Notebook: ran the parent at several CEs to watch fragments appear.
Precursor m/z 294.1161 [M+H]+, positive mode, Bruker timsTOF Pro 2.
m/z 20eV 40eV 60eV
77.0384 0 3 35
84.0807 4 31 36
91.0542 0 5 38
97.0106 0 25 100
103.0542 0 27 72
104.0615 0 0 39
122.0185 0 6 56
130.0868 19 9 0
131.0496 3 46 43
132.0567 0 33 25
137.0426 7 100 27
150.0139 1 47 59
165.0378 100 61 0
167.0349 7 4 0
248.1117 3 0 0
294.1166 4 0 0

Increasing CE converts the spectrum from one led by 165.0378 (C9H9OS+) to one led by 97.0106 (C5H5S+).
- Main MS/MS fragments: 165.0378 C9H9OS+, 150.0139 C8H6OS+, 137.0426 C8H9S+, 132.0567 C9H8O+, 131.0496 C9H7O+, 130.0868 C6H12NO2+, 122.0185 C7H6S+, 97.0106 C5H5S+
- Best-fit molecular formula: C15H19NO3S
- Structure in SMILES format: Cc1ccsc1C1CC1C(=O)N1CCCCC1C(=O)O
